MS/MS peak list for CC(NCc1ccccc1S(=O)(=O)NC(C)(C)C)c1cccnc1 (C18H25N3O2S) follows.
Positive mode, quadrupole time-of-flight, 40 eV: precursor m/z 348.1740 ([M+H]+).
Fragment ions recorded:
• (106.066, 100.0) (C7H8N+)
• (170.028, 27.9) (C7H8NO2S+)
• (134.007, 11.1)
• (108.081, 9.5) (C7H10N+)
• (152.017, 6.9) (C7H6NOS+)
• (78.034, 6.3) (C5H4N+)
• (109.011, 6.2) (C6H5S+)
• (153.001, 4.7) (C7H5O2S+)
• (77.039, 3.7) (C6H5+)
• (79.055, 2.7) (C6H7+)
• (125.006, 2.7) (C6H5OS+)
